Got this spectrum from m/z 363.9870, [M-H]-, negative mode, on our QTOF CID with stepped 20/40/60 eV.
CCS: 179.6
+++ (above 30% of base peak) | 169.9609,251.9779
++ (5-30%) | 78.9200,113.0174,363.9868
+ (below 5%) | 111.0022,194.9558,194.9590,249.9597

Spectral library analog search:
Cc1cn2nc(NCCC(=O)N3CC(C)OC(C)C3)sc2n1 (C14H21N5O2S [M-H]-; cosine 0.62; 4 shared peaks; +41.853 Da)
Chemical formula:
C13H12BrN5OS
Give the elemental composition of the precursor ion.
C13H11BrN5OS-
What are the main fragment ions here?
169.9609 C6H5BrN-; 78.9200 Br-
Structure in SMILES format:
Cc1cn2nc(NCC(=O)Nc3ccc(Br)cc3)sc2n1
